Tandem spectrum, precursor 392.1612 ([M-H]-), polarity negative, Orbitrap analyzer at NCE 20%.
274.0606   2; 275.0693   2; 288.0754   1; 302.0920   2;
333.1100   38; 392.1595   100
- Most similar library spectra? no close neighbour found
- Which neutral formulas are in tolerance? C19H27ClF3NO2 (+0.6 ppm), C22H23N3O4 (-1.0 ppm), C15H20FN9O3 (+3.0 ppm); 46 CHNOPSFCl formulas within 5 ppm
- Provide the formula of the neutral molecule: C22H23N3O4
- Which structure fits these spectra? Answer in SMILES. c1c(OCCOC)c(OCCOC)cc2c(Nc3cccc(C#C)c3)ncnc12
- Common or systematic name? Erlotinib
